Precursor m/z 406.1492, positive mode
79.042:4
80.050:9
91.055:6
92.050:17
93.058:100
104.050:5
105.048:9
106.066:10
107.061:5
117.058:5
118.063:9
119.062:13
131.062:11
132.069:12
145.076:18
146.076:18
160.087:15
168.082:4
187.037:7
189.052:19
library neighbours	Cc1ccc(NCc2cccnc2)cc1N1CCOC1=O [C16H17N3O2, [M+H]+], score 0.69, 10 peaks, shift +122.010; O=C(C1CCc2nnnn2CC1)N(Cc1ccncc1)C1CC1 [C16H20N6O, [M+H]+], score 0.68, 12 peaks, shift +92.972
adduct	[M+H]+
formula	C19H18F3N5O2
precursor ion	C19H19F3N5O2+
rdbe	12
groups	amide; benzene ring; pyridine; trifluoromethyl
smiles	Cc1c(C(=O)NCc2cccc(OCC(F)(F)F)c2)nnn1Cc1ccncc1
name	5-methyl-1-[(pyridin-4-yl)methyl]-N-{[3-(2,2,2-trifluoroethoxy)phenyl]methyl}-1H-1,2,3-triazole-4-carboxamide
instrument	Bruker timsTOF Pro 2
collision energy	60 eV
ccs	194.3
